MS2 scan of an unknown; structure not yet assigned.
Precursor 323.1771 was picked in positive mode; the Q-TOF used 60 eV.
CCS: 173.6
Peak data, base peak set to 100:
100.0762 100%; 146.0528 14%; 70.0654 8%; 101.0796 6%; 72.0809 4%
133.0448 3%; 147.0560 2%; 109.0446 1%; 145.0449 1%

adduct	[M+H]+
neutral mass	322.1693
diagnostic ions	100.0762 = methylene-morpholinium
formula	C17H23FN2O3
smiles	O=C(CN1CCOCC1)NCC1CCOC1c1ccc(F)cc1
